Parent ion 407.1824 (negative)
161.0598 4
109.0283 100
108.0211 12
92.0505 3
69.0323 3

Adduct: [M+HCOO]-. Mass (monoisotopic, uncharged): 362.1842. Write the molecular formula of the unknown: C19H26N2O5. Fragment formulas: 161.0598 C10H9O2-, 109.0283 C6H5O2-, 108.0211 C6H4O2-. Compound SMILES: O=C(NCCC1COc2ccccc2O1)N1CCOC2(CCOCC2)C1. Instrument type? Bruker timsTOF Pro 2. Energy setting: 60 eV. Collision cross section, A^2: 199.0.
